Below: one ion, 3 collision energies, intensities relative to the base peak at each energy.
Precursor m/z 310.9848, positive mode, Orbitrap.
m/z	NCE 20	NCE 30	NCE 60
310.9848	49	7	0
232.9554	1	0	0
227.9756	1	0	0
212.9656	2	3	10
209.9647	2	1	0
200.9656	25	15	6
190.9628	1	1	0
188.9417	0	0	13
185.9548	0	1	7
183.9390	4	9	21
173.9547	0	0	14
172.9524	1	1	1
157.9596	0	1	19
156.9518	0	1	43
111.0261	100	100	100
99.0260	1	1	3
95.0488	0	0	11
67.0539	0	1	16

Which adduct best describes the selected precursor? [M+H]+. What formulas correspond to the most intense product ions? 200.9656 C6H6BrN2O+; 183.9390 C6H3BrNO+; 157.9596 C5H5BrN+; 156.9518 C5H4BrN+; 111.0261 C6H7S+. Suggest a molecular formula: C12H11BrN2OS. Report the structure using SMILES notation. C(=O)(NCCc1cccs1)c1cncc(Br)c1.
